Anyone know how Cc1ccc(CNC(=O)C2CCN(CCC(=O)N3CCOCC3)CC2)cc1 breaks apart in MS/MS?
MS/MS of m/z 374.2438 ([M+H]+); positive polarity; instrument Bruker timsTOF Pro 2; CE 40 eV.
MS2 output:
245.165: I = 100, 126.092: I = 54, 105.070: I = 26, 96.081: I = 11, 202.123: I = 4, 124.076: I = 3, 98.097: I = 3, 142.087: I = 2, 253.154: I = 2
